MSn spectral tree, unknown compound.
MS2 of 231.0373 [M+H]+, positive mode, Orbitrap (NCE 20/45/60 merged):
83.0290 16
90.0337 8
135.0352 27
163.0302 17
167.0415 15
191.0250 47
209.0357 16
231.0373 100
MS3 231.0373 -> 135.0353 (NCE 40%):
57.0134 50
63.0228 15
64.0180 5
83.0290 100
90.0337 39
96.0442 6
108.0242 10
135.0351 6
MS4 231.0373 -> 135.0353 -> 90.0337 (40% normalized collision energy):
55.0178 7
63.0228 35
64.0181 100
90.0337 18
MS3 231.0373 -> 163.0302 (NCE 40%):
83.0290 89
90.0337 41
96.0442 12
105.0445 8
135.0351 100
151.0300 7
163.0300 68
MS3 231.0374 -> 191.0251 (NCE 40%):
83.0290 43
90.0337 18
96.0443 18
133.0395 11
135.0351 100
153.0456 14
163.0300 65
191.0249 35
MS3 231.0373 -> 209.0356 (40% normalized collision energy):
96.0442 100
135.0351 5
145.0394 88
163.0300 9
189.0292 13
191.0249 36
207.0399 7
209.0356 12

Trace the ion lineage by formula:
C9H6F3N2O2+ -(CH2F2O)-> C8H4FN2O+
C9H6F3N2O2+ -(F2H2)-> C9H4FN2O2+
FORMULA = C9H5F3N2O2
SMILES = O=C(O)c1c(C(F)(F)F)nc2ccccn12
